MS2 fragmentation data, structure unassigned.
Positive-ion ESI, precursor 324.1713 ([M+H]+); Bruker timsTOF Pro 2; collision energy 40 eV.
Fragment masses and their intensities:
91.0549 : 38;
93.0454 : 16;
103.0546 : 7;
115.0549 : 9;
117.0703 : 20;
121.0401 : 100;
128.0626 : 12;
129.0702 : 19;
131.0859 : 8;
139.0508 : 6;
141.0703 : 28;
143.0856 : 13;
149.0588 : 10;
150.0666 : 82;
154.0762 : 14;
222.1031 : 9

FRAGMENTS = 150.0666 C7H8N3O+, 143.0856 C11H11+, 141.0703 C11H9+, 129.0702 C10H9+, 121.0401 C6H5N2O+, 117.0703 C9H9+, 93.0454 C5H5N2+, 91.0549 C7H7+
FORMULA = C19H21N3O2
RDBE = 11
SMILES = Cc1ccc(C(=O)N2CC(c3ccccc3)C3COCCC32)nn1
